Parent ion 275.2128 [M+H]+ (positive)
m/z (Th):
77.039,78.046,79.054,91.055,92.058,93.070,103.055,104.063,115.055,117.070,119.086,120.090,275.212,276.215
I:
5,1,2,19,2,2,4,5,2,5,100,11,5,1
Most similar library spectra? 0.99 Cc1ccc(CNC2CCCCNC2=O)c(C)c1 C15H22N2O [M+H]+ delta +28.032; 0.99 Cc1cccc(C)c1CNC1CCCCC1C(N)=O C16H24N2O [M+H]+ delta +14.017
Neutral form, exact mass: 274.2045
Best-fit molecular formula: C17H26N2O
Elemental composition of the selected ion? C17H27N2O+
List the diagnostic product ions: 91.055 = benzyl/tropylium, 77.039 = phenyl
What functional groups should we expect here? amide; secondary amine; benzene ring
Name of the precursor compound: (1r,4r)-4-({[(2,3-dimethylphenyl)methyl]amino}methyl)cyclohexane-1-carboxamide
2D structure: Cc1cccc(CNCC2CCC(C(N)=O)CC2)c1C
Instrument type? Bruker timsTOF Pro 2
Energy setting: stepped 20/40/60 eV
CCS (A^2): 176.9
